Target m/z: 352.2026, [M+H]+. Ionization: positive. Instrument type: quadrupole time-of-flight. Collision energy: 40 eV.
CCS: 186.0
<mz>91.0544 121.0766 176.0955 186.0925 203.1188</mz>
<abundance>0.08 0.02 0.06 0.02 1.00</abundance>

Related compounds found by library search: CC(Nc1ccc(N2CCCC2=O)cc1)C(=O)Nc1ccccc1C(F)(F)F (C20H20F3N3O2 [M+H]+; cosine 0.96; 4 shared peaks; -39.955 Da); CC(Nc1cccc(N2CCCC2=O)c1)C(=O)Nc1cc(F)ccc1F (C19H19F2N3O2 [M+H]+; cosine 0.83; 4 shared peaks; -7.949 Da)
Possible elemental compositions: C15H31Cl2N5 (-0.9 ppm), C18H26FN3O3 (-1.4 ppm), C21H25N3O2 (+1.8 ppm), C11H26FN9OS (-3.4 ppm), C13H29N5O4S (+3.7 ppm); 33 CHNOPSFCl formulas within 10 ppm
From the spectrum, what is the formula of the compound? C21H25N3O2
Precursor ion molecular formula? C21H26N3O2+
What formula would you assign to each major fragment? 203.1188 C12H15N2O+; 176.0955 C10H12N2O+; 91.0544 C7H7+
Which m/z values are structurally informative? 91.0544 = benzyl/tropylium
Proposed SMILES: CC(Nc1ccc(N2CCCC2=O)cc1)C(=O)N(C)Cc1ccccc1
